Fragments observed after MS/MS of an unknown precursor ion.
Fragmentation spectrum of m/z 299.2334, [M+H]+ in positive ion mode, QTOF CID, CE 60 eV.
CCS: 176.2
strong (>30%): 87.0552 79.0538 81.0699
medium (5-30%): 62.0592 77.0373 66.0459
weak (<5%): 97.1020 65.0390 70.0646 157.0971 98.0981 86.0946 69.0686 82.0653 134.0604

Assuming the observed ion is [M+H]+, M is 299.2334 - 1.0073 = 298.2261 Da.
Taking C16H30N2O3 from the 5 candidates at 10 ppm (+1.6 ppm error, RDBE 3).
Breaking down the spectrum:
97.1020 C7H13+, loss of C9H18N2O3
87.0552 C3H7N2O+, loss of C13H24O2
81.0699 C6H9+, loss of C10H22N2O3
79.0538 C6H7+, loss of C10H24N2O3
77.0373 C6H5+, loss of C10H26N2O3
66.0459 C5H6+, loss of C11H25N2O3
62.0592 C2H8NO+, loss of C14H23NO2
Fragmentation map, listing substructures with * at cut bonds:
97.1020 *C1CCCCC1C
87.0552 *CCNC(=O)N*
66.0459 *C(*)(C)C1CC1
62.0592 *NCCO*
With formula C16H30N2O3, the structure that explains the spectrum is N(C(=O)NCCOC1CCCCC1C)C(C)(CO)C1CC1.
